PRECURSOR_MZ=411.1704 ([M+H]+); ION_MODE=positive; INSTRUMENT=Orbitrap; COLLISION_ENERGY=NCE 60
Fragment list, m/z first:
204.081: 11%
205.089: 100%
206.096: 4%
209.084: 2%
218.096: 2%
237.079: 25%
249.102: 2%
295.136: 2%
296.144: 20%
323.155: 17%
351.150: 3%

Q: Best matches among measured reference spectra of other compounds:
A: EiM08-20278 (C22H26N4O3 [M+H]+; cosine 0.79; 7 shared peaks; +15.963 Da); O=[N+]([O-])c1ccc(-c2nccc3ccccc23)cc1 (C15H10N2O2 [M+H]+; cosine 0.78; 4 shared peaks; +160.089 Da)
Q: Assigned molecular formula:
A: C26H22N2O3
Q: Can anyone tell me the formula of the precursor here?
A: C26H23N2O3+
Q: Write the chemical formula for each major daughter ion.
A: 323.155 C23H19N2+; 205.089 C15H11N+; 204.081 C15H10N+
Q: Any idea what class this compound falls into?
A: Amino acids, peptides, and analogues
Q: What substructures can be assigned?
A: ester, amide, methoxy, benzene ring, pyridine
Q: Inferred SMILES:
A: COC(=O)C(Cc1ccccc1)NC(=O)c1cc(-c2ccccc2)nc2ccccc12
